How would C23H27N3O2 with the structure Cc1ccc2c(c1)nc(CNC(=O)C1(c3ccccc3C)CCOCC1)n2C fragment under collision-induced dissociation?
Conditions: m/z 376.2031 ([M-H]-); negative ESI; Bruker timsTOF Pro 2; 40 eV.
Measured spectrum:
(116.0497 2)
(145.0768 25)
(145.1024 26)
(171.0817 4)
(175.1120 9)
(201.0921 100)
